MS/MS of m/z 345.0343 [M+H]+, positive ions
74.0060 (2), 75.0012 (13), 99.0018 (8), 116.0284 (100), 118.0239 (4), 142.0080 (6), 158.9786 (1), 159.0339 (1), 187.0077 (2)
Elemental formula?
C13H14Cl2N4OS
What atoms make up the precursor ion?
C13H15Cl2N4OS+
What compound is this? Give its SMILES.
Cc1nnc(NC(=O)NC(C)(C)c2ccc(Cl)c(Cl)c2)s1
Instrument:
Bruker timsTOF Pro 2
Energy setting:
40 eV
CCS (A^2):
179.3
